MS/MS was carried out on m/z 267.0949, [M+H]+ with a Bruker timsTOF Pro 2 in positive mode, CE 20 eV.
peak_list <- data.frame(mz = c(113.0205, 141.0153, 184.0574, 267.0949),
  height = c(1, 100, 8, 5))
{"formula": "C13H12F2N2O2", "precursor_ion": "C13H13F2N2O2+", "fragments": "184.0574 C9H8F2NO+, 141.0153 C7H3F2O+", "smiles": "Cc1cc(CN(C)C(=O)c2cc(F)ccc2F)no1"}
